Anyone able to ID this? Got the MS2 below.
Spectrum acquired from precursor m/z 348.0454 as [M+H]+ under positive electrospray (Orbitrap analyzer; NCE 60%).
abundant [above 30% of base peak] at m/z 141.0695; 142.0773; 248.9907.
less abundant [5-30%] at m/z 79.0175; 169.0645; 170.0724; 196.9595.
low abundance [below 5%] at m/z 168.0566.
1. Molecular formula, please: C14H14BrN5O
2. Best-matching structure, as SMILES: Cc1cc(-c2ccc(CNc3nnnn3C)o2)ccc1Br
